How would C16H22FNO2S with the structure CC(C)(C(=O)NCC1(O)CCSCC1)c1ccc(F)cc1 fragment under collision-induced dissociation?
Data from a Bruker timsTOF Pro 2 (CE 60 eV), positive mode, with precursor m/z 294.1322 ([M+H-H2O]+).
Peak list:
strong (>30%): 109.045
medium (5-30%): 77.039 79.054 83.029 137.077
weak (<5%): 85.011 97.045 113.042
